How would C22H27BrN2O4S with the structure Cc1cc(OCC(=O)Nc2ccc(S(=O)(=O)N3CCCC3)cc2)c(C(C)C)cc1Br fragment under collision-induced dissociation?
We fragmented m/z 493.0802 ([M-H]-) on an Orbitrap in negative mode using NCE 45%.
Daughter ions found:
435.0775;5.6 / 317.0420;2.1 / 227.0078;100.0 C10H12BrO- / 226.0544;15.7 / 225.0701;4.0 C10H13N2O2S-
78.9185;11.5 Br-
